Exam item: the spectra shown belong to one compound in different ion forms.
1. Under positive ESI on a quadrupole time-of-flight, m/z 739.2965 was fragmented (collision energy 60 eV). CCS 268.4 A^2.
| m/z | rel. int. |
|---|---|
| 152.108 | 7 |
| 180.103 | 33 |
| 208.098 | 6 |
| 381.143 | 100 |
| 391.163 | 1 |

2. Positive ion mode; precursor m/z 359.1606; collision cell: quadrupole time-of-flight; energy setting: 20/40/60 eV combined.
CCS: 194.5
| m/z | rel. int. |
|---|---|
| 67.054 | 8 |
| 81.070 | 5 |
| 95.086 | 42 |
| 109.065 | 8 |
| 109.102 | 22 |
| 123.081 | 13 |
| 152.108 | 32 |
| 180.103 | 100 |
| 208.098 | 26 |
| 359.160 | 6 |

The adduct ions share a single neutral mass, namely 358.1536 from 739.2965 as [2M+Na]+, 358.1533 from 359.1606 as [M+H]+.
Which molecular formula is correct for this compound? C19H22N2O5
Fragment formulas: from the [M+H]+ precursor, 208.098 C11H14NO3+; 180.103 C10H14NO2+; 152.108 C9H14NO+; 109.102 C8H13+; 95.086 C7H11+
Suggested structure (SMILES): COC(=O)c1ccc(NC(=O)CN2C(=O)CC3(CCCCC3)C2=O)cc1
Name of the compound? methyl 4-(2-{1,3-dioxo-2-azaspiro[4.5]decan-2-yl}acetamido)benzoate
